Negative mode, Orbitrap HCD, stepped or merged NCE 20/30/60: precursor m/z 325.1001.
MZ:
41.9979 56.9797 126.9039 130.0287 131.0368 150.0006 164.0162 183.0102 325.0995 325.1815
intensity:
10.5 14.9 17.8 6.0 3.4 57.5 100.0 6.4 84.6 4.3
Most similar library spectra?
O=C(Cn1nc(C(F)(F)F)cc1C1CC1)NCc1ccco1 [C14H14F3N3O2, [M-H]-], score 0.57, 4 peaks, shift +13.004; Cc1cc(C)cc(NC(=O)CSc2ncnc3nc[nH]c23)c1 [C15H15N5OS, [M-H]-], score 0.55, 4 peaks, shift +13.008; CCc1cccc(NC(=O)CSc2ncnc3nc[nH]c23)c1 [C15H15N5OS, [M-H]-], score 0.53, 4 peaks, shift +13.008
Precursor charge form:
[M-H]-
Assigned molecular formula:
C18H18N2O2S
How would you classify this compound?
Organoheterocyclic compounds > Thienopyridines
What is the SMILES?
CC(C)c1cccc(NC(=O)Cn2ccc3sccc3c2=O)c1
Compound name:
2-{4-OXO-4H,5H-THIENO[3,2-C]PYRIDIN-5-YL}-N-[3-(PROPAN-2-YL)PHENYL]ACETAMIDE
